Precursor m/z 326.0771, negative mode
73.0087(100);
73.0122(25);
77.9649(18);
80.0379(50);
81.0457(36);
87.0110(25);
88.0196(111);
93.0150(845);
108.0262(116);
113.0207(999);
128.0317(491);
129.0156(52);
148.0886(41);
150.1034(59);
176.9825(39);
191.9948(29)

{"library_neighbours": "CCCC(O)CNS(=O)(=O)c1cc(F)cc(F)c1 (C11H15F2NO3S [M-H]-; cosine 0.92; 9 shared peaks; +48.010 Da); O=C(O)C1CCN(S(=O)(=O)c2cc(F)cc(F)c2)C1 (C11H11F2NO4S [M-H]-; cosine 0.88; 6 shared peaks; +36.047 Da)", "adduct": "[M-H]-", "candidate_formulas": "C14H15F2N3O2S (-2.8 ppm), C14H12F3N3O3 (+4.0 ppm), C17H11F2N3O2 (+7.5 ppm); 68 CHNOPSFCl formulas within 10 ppm", "formula": "C14H15F2N3O2S", "smiles": "O=S(=O)(c1cc(F)cc(F)c1)N1CCCC(c2ncc[nH]2)C1", "name": "1-(3,5-difluorobenzenesulfonyl)-3-(1H-imidazol-2-yl)piperidine", "instrument": "Bruker timsTOF Pro 2", "collision_energy": "60 eV", "ccs": "165.6"}
